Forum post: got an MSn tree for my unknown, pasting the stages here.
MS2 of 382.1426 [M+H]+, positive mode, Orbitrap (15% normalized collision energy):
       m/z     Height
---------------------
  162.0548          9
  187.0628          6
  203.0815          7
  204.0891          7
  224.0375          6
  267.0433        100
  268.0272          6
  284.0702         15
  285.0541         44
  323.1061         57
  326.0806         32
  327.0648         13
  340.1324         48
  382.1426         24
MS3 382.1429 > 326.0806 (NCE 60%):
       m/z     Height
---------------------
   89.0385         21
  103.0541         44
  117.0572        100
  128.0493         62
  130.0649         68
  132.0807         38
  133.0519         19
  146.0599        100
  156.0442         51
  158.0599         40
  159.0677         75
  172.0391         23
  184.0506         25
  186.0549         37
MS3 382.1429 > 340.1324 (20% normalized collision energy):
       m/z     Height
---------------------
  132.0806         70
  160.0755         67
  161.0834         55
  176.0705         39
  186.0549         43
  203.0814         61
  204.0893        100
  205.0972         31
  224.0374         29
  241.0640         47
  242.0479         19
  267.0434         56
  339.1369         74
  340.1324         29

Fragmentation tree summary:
C17H24N3O5S+ -(C4H8)-> C13H16N3O5S+
C17H24N3O5S+ -(C2H2O)-> C15H22N3O4S+
Formula	C17H23N3O5S
Smiles	COc1ccc(-c2c(C)noc2NC(C)=O)cc1S(=O)(=O)NC(C)(C)C
Name	N-{4-[3-(TERT-BUTYLSULFAMOYL)-4-METHOXYPHENYL]-3-METHYL-1,2-OXAZOL-5-YL}ACETAMIDE
